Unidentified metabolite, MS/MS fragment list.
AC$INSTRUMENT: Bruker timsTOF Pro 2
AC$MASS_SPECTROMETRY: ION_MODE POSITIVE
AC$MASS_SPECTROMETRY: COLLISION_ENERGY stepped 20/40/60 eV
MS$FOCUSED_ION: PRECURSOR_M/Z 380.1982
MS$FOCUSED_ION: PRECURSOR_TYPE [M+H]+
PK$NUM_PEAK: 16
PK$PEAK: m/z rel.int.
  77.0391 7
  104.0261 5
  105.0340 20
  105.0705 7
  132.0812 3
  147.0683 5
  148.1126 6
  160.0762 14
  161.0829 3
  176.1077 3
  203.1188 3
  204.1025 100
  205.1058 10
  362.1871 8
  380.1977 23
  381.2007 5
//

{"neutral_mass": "379.1896", "precursor_ion": "C22H26N3O3+", "formula": "C22H25N3O3", "rdbe": "12", "groups": "amide; lactam; benzene ring", "smiles": "CCN(CC)C(=O)c1ccc(C(=O)NC2CCN(c3ccccc3)C2=O)cc1"}
